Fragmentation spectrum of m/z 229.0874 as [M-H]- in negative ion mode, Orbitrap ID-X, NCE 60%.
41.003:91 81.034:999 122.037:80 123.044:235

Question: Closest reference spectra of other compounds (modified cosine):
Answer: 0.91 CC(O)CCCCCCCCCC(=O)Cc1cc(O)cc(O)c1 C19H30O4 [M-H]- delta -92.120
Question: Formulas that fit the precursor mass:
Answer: C5H16FN4O3P (+1.2 ppm), C7H14N6OS (-1.3 ppm), C14H14O3 (+1.7 ppm); 7 CHNOPSFCl formulas within 5 ppm
Question: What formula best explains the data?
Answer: C14H14O3
Question: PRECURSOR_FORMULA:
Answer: C14H13O3-
Question: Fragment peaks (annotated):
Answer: 122.037 C7H6O2-
Question: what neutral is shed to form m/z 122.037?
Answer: C7H7O
Question: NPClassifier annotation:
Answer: Shikimates and Phenylpropanoids / Stilbenoids
Question: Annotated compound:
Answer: Dihydroresveratrol
Question: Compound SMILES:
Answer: Oc1ccc(CCc2cc(O)cc(O)c2)cc1
Question: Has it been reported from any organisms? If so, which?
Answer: Hydrangea serrata, Hydrangea macrophylla
